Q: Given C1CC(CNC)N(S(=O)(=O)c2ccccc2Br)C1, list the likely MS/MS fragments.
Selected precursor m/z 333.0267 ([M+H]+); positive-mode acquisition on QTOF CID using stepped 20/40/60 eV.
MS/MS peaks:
{pico 75.024 intens. 25 (C6H3+) | pico 76.031 intens. 21 (C6H4+) | pico 82.065 intens. 28 (C5H8N+) | pico 84.081 intens. 36 (C5H10N+) | pico 96.081 intens. 29 (C6H10N+) | pico 98.097 intens. 60 (C6H12N+) | pico 154.949 intens. 1000 (C6H4Br+) | pico 182.956 intens. 146 | pico 218.911 intens. 307 (C6H4BrO2S+) | pico 247.938 intens. 207 (C7H7BrNO2S+) | pico 301.985 intens. 510 (C11H13BrNO2S+) | pico 333.027 intens. 921 (C12H18BrN2O2S+)}
CCS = 160.1
